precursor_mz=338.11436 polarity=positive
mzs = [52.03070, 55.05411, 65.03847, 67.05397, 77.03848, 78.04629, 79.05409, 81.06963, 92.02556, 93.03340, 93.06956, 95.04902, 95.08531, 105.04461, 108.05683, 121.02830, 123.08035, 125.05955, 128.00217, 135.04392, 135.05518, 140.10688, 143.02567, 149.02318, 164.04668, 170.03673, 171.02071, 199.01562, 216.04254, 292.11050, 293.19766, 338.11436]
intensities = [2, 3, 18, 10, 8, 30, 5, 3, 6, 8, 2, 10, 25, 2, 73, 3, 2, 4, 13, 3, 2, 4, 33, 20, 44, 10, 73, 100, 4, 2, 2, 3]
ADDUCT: [M+H]+
FORMULA: C17H20ClNO4
SMILES: OC(=O)C(NC(=O)CC1=CCCCC1)c1ccc(OC)c(Cl)c1
INSTRUMENT: Orbitrap ID-X, MSn scans merged into one pseudo-MS2
COLLISION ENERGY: merged NCE 15/20/40/60
